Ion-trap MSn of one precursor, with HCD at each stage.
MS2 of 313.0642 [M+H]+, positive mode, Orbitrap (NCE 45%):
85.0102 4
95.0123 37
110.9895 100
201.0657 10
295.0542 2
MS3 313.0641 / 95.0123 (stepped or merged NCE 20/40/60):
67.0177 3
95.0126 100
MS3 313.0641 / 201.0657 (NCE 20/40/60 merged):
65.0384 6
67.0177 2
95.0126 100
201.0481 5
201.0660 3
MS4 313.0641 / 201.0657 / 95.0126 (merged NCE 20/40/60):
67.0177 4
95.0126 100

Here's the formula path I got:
C16H13N2O3S+, minus C11H10N2OS gives C5H3O2+
C16H13N2O3S+, minus C5H4OS gives C11H9N2O2+, minus C6H6N2 gives C5H3O2+
Based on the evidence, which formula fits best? C16H12N2O3S
Putative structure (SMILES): O=C(Nc1ccc(NC(=O)c2cccs2)cc1)c1ccco1
